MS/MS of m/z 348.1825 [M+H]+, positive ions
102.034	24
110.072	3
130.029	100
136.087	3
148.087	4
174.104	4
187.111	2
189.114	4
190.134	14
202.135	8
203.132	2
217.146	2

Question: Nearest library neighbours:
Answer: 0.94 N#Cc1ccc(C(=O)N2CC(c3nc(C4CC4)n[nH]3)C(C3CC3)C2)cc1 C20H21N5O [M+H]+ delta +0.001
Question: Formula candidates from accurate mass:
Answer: C20H21N5O (+1.8 ppm), C19H26ClN3O (-3.5 ppm), C12H28ClF2N5S (+8.7 ppm); 39 CHNOPSFCl formulas within 10 ppm
Question: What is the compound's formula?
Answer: C20H21N5O
Question: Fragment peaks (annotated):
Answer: 202.135 C12H16N3+, 190.134 C11H16N3+, 189.114 C10H13N4+, 174.104 C10H12N3+, 148.087 C8H10N3+, 136.087 C7H10N3+, 130.029 C8H4NO+, 102.034 C7H4N+
Question: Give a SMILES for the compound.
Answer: N#Cc1cccc(C(=O)N2CC(c3nc(C4CC4)n[nH]3)C(C3CC3)C2)c1
Question: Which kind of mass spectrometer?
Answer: Bruker timsTOF Pro 2
Question: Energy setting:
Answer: 40 eV
Question: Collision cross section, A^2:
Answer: 189.5
